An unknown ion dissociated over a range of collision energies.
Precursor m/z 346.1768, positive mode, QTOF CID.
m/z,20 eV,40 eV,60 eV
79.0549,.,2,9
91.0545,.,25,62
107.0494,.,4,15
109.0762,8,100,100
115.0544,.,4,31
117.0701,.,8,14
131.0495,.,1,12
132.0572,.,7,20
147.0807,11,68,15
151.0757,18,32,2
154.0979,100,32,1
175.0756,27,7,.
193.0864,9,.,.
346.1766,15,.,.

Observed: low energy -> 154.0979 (C7H12N3O+) base peak; high energy -> 109.0762 (C6H9N2+) base peak.
ADDUCT	[M+H]+
FRAGMENTS	175.0756 C11H11O2+; 154.0979 C7H12N3O+; 151.0757 C9H11O2+; 147.0807 C10H11O+; 132.0572 C7H6N3+; 131.0495 C9H7O+; 117.0701 C9H9+; 115.0544 C9H7+
FORMULA	C18H23N3O4
SMILES	COc1cccc(C(C)(CC(=O)O)NC(=O)Cn2nc(C)cc2C)c1
